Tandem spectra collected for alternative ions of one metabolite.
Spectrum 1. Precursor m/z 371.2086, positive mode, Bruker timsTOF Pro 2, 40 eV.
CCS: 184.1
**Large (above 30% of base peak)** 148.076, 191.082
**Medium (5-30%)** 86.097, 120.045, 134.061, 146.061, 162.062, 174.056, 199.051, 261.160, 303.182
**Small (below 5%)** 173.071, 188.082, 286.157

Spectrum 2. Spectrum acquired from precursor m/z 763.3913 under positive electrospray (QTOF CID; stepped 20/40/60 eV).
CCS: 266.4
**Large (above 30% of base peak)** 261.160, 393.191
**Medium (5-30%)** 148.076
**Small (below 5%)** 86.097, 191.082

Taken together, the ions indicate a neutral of 370.2013 from 371.2086 as [M+H]+, 370.2010 from 763.3913 as [2M+Na]+.
- What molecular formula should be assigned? C20H26N4O3
- Top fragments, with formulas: from the [2M+Na]+ precursor, 393.191 C20H26N4NaO3+; 261.160 C15H21N2O2+; 148.076 C9H10NO+
- SMILES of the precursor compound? CCC(CC)NC(=O)C1CN(Cc2noc(C3CC3)n2)c2ccccc2O1
